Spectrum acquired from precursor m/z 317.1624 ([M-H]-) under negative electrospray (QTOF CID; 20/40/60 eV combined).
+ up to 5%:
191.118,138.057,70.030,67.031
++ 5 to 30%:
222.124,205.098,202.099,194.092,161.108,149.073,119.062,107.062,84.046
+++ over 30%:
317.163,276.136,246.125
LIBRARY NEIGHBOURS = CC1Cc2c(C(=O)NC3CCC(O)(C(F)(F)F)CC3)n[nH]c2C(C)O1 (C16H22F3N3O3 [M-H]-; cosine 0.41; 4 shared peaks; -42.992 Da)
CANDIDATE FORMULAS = C11H25F3N4OS (-1.4 ppm), C16H22N4O3 (+1.5 ppm), C12H26F3N2O2P (+4.0 ppm), C11H22F4N4O2 (+5.6 ppm), C14H19FN8 (-6.3 ppm); 24 CHNOPSFCl formulas within 10 ppm
FORMULA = C16H22N4O3
FRAGMENTS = 276.136 C14H18N3O3-, 222.124 C11H16N3O2-, 205.098 C11H13N2O2-, 202.099 C11H12N3O-, 161.108 C10H13N2-, 119.062 C7H7N2-, 107.062 C6H7N2-, 84.046 C4H6NO-
GROUPS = amide, pyrazole
SMILES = Cc1cc(CNC(=O)C2CCOC2c2ccnn2C(C)C)on1
